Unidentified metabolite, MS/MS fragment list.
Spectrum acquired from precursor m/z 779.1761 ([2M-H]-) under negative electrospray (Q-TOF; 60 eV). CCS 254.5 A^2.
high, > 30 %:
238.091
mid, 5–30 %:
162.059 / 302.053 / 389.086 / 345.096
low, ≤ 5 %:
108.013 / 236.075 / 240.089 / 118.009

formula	C15H22N2O6S2
smiles	S(=O)(=O)(c1ccc(C(=O)O)c(C)c1)N1CCCC(S(=O)(=O)N(C)C)C1
